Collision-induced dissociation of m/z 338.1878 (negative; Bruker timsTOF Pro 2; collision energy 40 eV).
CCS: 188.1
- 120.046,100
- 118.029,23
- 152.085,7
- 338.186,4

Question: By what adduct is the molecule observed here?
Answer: [M-H]-
Question: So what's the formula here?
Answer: C20H25N3O2
Question: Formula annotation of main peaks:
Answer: 120.046 C7H6NO-, 118.029 C7H4NO-
Question: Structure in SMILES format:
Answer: Cn1cncc1CCC(=O)NC1CC2(CCCC2)Oc2ccccc21
